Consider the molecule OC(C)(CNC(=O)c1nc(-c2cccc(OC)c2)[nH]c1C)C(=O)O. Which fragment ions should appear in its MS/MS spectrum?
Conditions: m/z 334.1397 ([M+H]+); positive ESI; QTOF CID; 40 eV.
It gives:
mz         Int. (%)   ion
160.0762   15
174.0561   2
187.0866   3          C11H11N2O+
200.0587   8          C11H8N2O2+
215.0822   100        C12H11N2O2+
CCS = 183.5
